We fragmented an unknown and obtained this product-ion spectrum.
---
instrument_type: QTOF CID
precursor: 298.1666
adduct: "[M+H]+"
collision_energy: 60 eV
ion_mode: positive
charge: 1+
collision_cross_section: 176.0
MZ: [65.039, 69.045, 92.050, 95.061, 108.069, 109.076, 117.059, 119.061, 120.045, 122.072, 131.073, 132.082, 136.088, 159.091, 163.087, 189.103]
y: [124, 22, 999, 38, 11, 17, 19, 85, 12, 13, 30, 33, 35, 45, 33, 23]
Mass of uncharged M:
297.1590
Parent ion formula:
C16H20N5O+
List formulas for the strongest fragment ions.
159.091 C10H11N2+; 136.088 C7H10N3+; 119.061 C7H7N2+; 95.061 C5H7N2+; 92.050 C6H6N+
Suggest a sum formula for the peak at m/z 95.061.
C5H7N2+
Identify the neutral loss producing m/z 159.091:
C6H9N3O
Which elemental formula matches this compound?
C16H19N5O
Calculate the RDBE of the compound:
10
What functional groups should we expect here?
amide; aniline nitrogen; pyridine; piperazine; pyrimidine
SMILES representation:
Cc1cccc(C(=O)N2CCN(c3ccnc(C)n3)CC2)n1
